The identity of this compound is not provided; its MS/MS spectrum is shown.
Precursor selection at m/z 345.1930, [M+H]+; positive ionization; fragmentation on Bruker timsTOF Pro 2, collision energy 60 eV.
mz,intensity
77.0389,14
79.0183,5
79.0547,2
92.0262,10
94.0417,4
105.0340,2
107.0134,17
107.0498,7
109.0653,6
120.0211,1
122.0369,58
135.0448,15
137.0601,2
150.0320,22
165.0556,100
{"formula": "C18H24N4O3", "smiles": "CCn1cnnc1C1CCN(C(=O)c2ccc(OC)cc2OC)CC1"}
